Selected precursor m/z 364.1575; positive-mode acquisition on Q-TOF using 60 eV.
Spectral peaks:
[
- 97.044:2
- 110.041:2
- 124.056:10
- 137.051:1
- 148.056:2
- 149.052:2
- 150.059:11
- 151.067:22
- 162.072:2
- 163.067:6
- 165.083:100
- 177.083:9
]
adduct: [M+H]+
neutral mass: 363.1495
fragments: 177.083 C10H10FN2+; 165.083 C9H10FN2+; 163.067 C9H8FN2+; 151.067 C8H8FN2+; 150.059 C8H7FN2+; 124.056 C7H7FN+
formula: C20H18FN5O
groups: aniline nitrogen, nitrile, benzene ring, aryl fluoride
smiles: c1cc(F)cc2c1N(C)CCCN2Cc1nnc(-c2ccc(C#N)cc2)o1
